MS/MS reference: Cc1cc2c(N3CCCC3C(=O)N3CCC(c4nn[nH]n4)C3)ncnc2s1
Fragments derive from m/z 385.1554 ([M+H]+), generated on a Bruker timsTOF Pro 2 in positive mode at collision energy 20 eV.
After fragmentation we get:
**large, > 30 %** 218.0754 [C11H12N3S+],246.0703 [C12H12N3OS+],385.1559 [C17H21N8OS+]
**medium, 5–30 %** 248.0676,357.1480
**small, ≤ 5 %** 220.0726,341.1304 [C15H17N8S+],342.1368
CCS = 187.4
